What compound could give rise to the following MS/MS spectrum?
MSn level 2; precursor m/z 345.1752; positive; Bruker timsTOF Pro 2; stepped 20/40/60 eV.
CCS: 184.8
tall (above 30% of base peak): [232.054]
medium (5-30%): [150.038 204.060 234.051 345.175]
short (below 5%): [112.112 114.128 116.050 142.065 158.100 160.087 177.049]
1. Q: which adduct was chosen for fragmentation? [M+H]+
2. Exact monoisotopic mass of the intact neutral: 344.1671
3. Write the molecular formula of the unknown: C18H24N4OS
4. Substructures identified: amide, thioether, benzene ring, piperidine
5. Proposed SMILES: Cc1ccccc1-n1cnnc1SCC(=O)N1CC(C)CC(C)C1
